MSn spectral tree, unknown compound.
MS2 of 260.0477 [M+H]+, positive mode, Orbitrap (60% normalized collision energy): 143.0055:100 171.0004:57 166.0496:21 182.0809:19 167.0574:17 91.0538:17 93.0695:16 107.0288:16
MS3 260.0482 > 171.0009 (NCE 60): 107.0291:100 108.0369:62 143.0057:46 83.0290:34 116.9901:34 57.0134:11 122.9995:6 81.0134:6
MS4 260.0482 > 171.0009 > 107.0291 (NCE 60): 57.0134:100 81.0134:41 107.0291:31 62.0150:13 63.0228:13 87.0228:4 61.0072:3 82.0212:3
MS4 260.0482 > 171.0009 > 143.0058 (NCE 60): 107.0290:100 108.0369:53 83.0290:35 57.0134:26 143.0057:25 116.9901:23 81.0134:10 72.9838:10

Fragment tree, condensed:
C11H12ClFNO3+ -(C3H7NO2)-> C8H5ClFO+ -(CHClO)-> C7H4F+
C11H12ClFNO3+ -(C3H7NO2)-> C8H5ClFO+ -(CO)-> C7H5ClF+
formula: C11H11ClFNO3
smiles: Cc1cc(C(=O)NC(C)C(=O)O)c(Cl)cc1F
